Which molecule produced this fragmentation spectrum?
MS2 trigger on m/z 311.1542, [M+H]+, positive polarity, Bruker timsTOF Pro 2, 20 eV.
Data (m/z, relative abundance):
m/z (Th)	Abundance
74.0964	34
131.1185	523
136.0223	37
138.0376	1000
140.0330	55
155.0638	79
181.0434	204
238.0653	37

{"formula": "C14H22N4O2S", "name": "2-({[cyclopropyl(1,3-thiazol-2-yl)methyl]carbamoyl}amino)-N-(2-methylpropyl)acetamide", "smiles": "CC(C)CNC(=O)CNC(=O)NC(c1nccs1)C1CC1"}
